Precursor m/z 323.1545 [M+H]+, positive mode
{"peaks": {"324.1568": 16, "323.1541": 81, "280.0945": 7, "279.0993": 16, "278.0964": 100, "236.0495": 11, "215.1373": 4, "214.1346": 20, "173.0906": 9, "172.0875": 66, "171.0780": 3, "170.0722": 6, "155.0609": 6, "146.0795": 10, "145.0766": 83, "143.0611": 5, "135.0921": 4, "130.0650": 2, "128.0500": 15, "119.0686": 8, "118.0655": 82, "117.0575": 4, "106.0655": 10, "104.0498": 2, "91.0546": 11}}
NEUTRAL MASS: 322.1463
FORMULA: C15H22N4O2S
FRAGMENTS: 278.0964 C13H16N3O2S+; 118.0655 C8H8N+; 91.0546 C7H7+
GROUPS: tertiary amine, aniline nitrogen, sulfonamide, benzene ring, imidazole
SMILES: CC(C)n1cnc(S(=O)(=O)Nc2ccccc2CN(C)C)c1
NAME: N-{2-[(dimethylamino)methyl]phenyl}-1-(propan-2-yl)-1H-imidazole-4-sulfonamide
INSTRUMENT: Bruker timsTOF Pro 2
COLLISION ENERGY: stepped 20/40/60 eV
CCS: 172.1
